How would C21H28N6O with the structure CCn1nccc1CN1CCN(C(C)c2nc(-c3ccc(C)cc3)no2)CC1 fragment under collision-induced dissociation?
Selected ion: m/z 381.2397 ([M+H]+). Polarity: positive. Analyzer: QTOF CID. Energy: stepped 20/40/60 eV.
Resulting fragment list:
+++ (above 30% of base peak)	221.1766 [C12H21N4+]	109.0763 [C6H9N2+]
++ (5-30%)	81.0451 [C4H5N2+]	112.0998 [C6H12N2+]
+ (below 5%)	111.0919 [C6H11N2+]	135.0920 [C8H11N2+]
